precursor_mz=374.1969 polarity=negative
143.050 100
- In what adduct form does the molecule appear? [M+HCOO]-
- Candidate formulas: C20H27NO3 (-1.2 ppm), C13H27N7OS (-3.3 ppm), C17H28FNO4 (-4.7 ppm), C12H28FN3O6 (+7.5 ppm); 20 CHNOPSFCl formulas within 10 ppm
- Elemental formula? C20H27NO3
- Top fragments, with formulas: 143.050 C10H7O-
- Predicted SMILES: CCC(CC)(CCO)NC(=O)C(C)Oc1cccc2ccccc12
- Which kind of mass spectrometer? Bruker timsTOF Pro 2
- Energy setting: 60 eV
- CCS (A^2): 192.4
